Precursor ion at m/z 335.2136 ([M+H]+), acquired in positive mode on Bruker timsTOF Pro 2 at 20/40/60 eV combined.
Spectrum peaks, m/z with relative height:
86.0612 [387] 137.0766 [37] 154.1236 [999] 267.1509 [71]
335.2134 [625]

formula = C19H27FN2O2
smiles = Cc1cc(F)ccc1CCNC(=O)C1COCCN1C1CCCC1
